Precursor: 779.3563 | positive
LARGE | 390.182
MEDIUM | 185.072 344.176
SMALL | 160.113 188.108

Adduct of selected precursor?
[2M+H]+
What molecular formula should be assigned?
C23H23N3O3
What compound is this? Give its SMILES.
Cc1ccccc1-n1cc(C(=O)N2CCC(C(=O)O)(c3ccccc3)CC2)cn1
MS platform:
Bruker timsTOF Pro 2
CE:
40 eV
Collision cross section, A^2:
277.5
